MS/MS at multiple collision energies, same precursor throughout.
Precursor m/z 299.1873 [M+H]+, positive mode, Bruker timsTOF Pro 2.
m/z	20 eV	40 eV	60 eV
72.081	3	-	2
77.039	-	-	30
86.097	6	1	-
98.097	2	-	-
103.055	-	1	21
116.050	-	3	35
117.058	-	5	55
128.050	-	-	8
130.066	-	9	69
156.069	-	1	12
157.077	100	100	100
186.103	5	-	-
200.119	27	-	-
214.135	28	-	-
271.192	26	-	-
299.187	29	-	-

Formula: C17H22N4O
Smiles: CCN1CCCN(Cc2ccn(-c3ccccc3)n2)CC1=O
Name: 1-ethyl-4-[(1-phenyl-1H-pyrazol-3-yl)methyl]-1,4-diazepan-2-one
